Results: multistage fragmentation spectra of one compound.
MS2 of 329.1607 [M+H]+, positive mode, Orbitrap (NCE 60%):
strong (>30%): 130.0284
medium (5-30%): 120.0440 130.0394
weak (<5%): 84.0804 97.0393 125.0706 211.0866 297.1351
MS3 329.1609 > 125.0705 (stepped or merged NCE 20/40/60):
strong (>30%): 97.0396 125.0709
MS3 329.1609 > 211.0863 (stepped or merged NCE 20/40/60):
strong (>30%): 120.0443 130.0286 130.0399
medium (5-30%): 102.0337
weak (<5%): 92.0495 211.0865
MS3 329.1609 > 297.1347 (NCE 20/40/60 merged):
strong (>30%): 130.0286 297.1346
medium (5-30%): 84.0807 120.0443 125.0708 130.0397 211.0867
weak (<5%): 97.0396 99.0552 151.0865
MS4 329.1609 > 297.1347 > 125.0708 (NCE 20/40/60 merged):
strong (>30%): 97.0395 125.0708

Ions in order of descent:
C17H21N4O3+ -(C11H12N2O2)-> C6H9N2O+
C17H21N4O3+ -(C4H10N2O2)-> C13H11N2O+
C17H21N4O3+ -(CH4O)-> C16H17N4O2+ -(C10H8N2O)-> C6H9N2O+
Composition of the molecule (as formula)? C17H20N4O3
Can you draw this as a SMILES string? COCCN1C(=O)NC2CN(C(=O)c3cccc(C#N)c3)CCC21
